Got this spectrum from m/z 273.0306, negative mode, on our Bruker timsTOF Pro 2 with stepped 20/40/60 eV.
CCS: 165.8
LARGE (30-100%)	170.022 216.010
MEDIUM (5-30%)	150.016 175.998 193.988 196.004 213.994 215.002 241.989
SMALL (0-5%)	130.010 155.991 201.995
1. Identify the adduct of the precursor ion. [M-H]-
2. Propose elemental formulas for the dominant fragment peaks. 216.010 C9H5F3NS-, 213.994 C9H3F3NS-, 196.004 C9H4F2NS-, 170.022 C8H3F3N-, 150.016 C8H2F2N-
3. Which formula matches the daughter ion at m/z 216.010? C9H5F3NS-
4. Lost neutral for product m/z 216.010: C2H3NO
5. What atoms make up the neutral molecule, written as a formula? C11H9F3N2OS
6. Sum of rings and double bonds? 7
7. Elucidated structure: CNC(=O)CSc1ccc(C#N)c(C(F)(F)F)c1
8. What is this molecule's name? 2-{[4-cyano-3-(trifluoromethyl)phenyl]sulfanyl}-N-methylacetamide
